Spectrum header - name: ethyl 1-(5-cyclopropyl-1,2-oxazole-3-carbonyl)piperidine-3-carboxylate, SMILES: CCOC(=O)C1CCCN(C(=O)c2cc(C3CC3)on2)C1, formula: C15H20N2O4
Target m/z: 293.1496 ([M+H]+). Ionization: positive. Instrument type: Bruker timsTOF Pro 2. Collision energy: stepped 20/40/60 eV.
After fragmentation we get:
67.054;10% [C5H7+],69.034;16% [C4H5O+],82.065;8% [C5H8N+],84.081;14% [C5H10N+],94.065;67% [C6H8N+],110.060;13% [C6H8NO+],128.071;8% [C6H10NO2+],136.040;72% [C7H6NO2+],138.055;26% [C7H8NO2+],156.102;12% [C8H14NO2+],219.113;21% [C12H15N2O2+],247.108;100% [C13H15N2O3+],293.150;32% [C15H21N2O4+]
CCS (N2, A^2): 168.6
